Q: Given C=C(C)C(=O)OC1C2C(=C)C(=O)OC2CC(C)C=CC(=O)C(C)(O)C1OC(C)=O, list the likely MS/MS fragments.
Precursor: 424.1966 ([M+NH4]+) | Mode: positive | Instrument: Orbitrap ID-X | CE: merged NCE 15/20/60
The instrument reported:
over 30%: m/z 243.1015 [C15H15O3+] 261.1119 [C15H17O4+] 347.1487 [C19H23O6+]
5 to 30%: m/z 69.0332 [C4H5O+] 201.0909 215.1069 [C14H15O2+] 239.1492 321.1334 [C17H21O6+]
